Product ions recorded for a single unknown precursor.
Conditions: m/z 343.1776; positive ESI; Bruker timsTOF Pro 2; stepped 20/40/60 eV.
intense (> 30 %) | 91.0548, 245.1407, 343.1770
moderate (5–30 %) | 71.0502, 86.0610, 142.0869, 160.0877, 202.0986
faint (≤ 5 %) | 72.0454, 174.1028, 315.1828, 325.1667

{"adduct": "[M+H]+", "formula": "C18H22N4O3", "groups": "amide; benzene ring; morpholine", "smiles": "C1CN(C(=O)C2CCCO2)C(c2ncn(Cc3ccccc3)n2)CO1", "name": "3-(1-benzyl-1H-1,2,4-triazol-3-yl)-4-(oxolane-2-carbonyl)morpholine"}
